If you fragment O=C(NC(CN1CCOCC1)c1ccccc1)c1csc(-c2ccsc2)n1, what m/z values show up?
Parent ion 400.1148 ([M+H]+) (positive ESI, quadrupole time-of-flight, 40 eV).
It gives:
# ProductMz	Relative intensity
91.054	21
103.054	44
105.070	54
121.065	46
146.097	25
165.978	32
190.123	725
192.990	153
193.973	999
211.984	64
295.037	39
313.047	162
Collision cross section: 199.0
